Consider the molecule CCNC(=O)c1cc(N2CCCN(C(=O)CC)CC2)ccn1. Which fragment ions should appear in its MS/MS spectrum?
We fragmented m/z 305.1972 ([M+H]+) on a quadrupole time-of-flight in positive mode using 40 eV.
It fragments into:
peaks = {203.1290: 1.00, 176.1187: 0.74, 175.0871: 0.64, 249.1707: 0.63, 232.1457: 0.57, 259.1556: 0.38, 204.1231: 0.29, 176.0840: 0.29, 133.0764: 0.26, 305.1966: 0.25, 231.1608: 0.25, 192.1136: 0.22}
Ion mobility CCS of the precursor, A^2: 167.8
